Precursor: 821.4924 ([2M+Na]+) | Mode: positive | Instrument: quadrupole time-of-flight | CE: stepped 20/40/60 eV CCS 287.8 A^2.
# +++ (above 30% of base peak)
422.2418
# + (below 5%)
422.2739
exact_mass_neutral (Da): 399.2522
Chemical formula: C23H33N3O3
RDB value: 9
